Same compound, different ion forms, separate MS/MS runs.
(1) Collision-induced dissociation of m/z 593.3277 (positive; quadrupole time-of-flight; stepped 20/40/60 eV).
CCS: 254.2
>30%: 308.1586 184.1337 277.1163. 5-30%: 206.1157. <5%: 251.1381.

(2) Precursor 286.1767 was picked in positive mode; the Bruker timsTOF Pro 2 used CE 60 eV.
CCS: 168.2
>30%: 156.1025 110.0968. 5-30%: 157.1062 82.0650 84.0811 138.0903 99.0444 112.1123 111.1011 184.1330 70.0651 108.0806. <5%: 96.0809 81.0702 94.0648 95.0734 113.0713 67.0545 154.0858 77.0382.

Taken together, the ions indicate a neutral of 285.1692 from 593.3277 as [2M+Na]+, 285.1694 from 286.1767 as [M+H]+.
1. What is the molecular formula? C13H23N3O4
2. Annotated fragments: from the [M+H]+ precursor, 156.1025 C8H14NO2+; 138.0903 C8H12NO+; 110.0968 C7H12N+; 84.0811 C5H10N+; 82.0650 C5H8N+
3. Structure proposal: C1CC(C(=O)OCC)CN(C(C)C(=O)NC(=O)NC)C1
